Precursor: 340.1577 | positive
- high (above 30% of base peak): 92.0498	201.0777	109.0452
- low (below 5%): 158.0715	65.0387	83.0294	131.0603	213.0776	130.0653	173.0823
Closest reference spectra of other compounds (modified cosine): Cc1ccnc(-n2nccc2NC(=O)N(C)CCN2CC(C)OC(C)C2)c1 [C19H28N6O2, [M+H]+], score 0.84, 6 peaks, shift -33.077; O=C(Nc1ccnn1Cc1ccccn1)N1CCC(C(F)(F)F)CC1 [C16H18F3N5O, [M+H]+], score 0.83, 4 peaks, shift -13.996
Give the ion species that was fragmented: [M+H]+
Formulas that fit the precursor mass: C7H21ClF3N9O (-1.6 ppm), C18H18FN5O (+2.6 ppm), C13H18F5N5 (+6.4 ppm); 42 CHNOPSFCl formulas within 10 ppm
Which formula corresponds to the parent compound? C18H18FN5O
Annotate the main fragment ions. 201.0777 C10H9N4O+, 109.0452 C7H6F+, 92.0498 C6H6N+
Product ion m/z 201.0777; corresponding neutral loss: C8H10FN
Give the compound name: 1-[(4-fluorophenyl)methyl]-1-methyl-3-{1-[(pyridin-2-yl)methyl]-1H-pyrazol-4-yl}urea
What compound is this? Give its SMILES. CN(Cc1ccc(F)cc1)C(=O)Nc1cnn(Cc2ccccn2)c1
Instrument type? Bruker timsTOF Pro 2
Collision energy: 40 eV
Collision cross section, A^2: 183.0
